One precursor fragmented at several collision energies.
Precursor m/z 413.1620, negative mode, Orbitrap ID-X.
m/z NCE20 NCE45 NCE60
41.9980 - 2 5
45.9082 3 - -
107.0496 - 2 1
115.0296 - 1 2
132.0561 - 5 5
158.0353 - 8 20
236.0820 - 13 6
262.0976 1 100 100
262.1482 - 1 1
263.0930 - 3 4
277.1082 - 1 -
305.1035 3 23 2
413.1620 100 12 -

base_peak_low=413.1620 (C24H21N4O3-); base_peak_high=262.0976 (C16H12N3O-)
Q: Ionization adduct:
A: [M-H]-
Q: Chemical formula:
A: C24H22N4O3
Q: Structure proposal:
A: O=C(NC(C)c1ccc(C(=O)Nc2ccnc3[nH]ccc23)cc1)OCc1ccccc1
